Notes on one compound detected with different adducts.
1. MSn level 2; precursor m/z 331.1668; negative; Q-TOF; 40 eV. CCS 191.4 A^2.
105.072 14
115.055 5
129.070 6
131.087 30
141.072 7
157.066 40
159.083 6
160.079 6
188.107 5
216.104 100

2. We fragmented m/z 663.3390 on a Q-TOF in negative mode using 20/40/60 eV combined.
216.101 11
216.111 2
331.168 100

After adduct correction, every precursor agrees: 332.1741 from 331.1668 as [M-H]-; 332.1731 from 663.3390 as [2M-H]-.
Formula: C18H24N2O4
Fragments: from the [M-H]- precursor, 216.104 C13H14NO2-, 157.066 C11H9O-, 141.072 C11H9-, 131.087 C10H11-, 105.072 C8H9-
Smiles: Cc1ccccc1C1CC1C(=O)N1CC(O)C(N(C)CC(=O)O)C1
